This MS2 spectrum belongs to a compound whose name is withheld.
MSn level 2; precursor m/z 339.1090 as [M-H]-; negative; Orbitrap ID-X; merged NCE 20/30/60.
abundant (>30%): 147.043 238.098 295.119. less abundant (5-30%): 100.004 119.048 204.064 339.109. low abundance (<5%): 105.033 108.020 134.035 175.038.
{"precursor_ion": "C17H15N4O4-", "formula": "C17H16N4O4", "groups": "carboxylic acid, amide, benzene ring, pyridine", "name": "Enarodustat", "smiles": "O=C(O)CNC(=O)c1c(=O)cc(CCc2ccccc2)n2[nH]cnc12"}
